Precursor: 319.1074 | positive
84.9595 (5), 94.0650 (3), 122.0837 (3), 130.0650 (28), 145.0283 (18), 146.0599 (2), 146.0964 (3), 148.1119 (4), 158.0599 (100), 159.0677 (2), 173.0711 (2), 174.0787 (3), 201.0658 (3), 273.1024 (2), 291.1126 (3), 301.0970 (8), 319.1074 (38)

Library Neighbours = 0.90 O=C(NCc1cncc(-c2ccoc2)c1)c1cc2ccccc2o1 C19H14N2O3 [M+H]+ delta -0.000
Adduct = [M+H]+
Formula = C19H14N2O3
Smiles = O=C(NCc1ccc(-c2ccco2)nc1)c1cc2ccccc2o1
Instrument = Orbitrap ID-X
Collision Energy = NCE 45%
